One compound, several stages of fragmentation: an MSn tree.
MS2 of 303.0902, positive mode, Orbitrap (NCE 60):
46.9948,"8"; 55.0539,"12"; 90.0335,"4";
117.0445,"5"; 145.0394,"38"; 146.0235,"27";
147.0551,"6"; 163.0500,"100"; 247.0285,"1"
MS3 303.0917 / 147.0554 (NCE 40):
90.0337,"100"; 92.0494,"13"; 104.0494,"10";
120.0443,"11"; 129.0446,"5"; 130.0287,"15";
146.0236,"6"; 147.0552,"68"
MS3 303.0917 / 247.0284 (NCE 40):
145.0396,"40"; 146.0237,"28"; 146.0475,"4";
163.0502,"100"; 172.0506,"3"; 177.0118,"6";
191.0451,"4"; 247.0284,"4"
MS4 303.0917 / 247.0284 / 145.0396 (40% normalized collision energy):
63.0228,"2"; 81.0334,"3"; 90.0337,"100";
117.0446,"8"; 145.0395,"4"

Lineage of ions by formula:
C14H15N4O2S+, minus C4H8 gives C10H7N4O2S+
Precursor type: [M+H]+. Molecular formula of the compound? C14H14N4O2S. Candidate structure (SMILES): CCCCSc1nc(=O)c2nc3ccccc3c(=O)n2[nH]1.
